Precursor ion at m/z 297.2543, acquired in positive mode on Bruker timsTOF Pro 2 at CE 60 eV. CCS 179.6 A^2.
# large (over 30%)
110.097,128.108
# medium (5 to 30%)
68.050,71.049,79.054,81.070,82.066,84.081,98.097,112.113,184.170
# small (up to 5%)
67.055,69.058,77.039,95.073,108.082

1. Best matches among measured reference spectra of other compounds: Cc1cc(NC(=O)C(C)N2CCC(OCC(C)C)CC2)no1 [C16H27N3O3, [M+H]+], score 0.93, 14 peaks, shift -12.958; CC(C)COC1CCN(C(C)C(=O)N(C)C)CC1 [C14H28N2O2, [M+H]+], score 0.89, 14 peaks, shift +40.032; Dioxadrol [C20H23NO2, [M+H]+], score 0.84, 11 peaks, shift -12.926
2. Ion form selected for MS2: [M+H]+
3. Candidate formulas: C17H32N2O2 (+2.2 ppm), C10H29FN8O (+7.4 ppm)
4. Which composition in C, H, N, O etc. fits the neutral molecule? C17H32N2O2
5. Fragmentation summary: 184.170 C11H22NO+; 128.108 C7H14NO+; 112.113 C7H14N+; 110.097 C7H12N+; 84.081 C5H10N+; 82.066 C5H8N+; 81.070 C6H9+; 79.054 C6H7+
6. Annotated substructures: amide, tertiary amine, piperidine
7. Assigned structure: CC(C)COC1CCN(C(C)C(=O)N2CCCCC2)CC1
